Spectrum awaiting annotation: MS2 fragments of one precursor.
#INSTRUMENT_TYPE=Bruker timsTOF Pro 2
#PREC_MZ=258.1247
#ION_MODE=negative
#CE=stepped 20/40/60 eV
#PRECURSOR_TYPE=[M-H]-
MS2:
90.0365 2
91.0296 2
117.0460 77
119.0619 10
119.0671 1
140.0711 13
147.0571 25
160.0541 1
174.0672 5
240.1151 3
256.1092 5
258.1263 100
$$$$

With [M-H]- as the ion type, we get M = 258.1247 + 1.0073 = 259.1320.
Filtering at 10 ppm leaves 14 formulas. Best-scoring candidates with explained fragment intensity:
C14H17N3O2 -0.4 ppm, 98%
C7H14FN9O +5.6 ppm, 98%
C12H16F3N3 +9.0 ppm, 69%
Result: C14H17N3O2 (-0.4 ppm, RDBE 8). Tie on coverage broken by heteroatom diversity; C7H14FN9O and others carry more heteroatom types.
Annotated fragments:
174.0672 C9H8N3O-, loss of C5H8O
147.0571 C8H7N2O-, loss of C6H9NO
140.0711 C7H10NO2-, loss of C7H6N2
119.0619 C7H7N2-, loss of C7H9NO2
117.0460 C7H5N2-, loss of C7H11NO2
Q: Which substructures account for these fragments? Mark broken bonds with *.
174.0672 *CNC(=O)c1ccc2nccn2c1
147.0571 *C(=O)c1ccc2nccn2c1
140.0711 *C(=O)NCC(O)C1CCC1
119.0619 *c1ccc2nccn2c1
So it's O=C(NCC(O)C1CCC1)c1ccc2nccn2c1, which fits C14H17N3O2.
